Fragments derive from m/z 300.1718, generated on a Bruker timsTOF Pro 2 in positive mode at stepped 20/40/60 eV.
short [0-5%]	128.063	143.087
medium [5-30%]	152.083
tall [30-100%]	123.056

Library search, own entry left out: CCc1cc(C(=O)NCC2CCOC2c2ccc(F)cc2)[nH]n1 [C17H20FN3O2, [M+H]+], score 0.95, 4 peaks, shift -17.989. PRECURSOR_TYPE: [M+H]+. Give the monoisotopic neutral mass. 299.1634. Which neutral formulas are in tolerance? C14H22FN3O3 (0.0 ppm), C17H21N3O2 (+3.8 ppm), C12H21F4N3O (+8.2 ppm); 22 CHNOPSFCl formulas within 10 ppm. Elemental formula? C17H21N3O2. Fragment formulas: 152.083 C7H10N3O+, 128.063 C10H8+, 123.056 C6H7N2O+. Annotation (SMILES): CCc1cc(C(=O)NCC2CCOC2c2ccccc2)[nH]n1.
